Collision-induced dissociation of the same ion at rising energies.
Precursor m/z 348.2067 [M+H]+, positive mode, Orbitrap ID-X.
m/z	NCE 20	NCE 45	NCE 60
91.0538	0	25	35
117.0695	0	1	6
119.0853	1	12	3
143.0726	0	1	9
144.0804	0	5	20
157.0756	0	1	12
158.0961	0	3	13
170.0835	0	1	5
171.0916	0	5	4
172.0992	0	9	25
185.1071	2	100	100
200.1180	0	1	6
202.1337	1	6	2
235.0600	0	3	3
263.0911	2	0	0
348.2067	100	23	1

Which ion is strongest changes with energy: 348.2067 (C22H26N3O+) at the low end, 185.1071 (C12H13N2+) at the high end.
Formula: C22H25N3O
Smiles: CCC(C(=O)NCCc1ccc(-c2ccnn2C)cc1)c1ccccc1
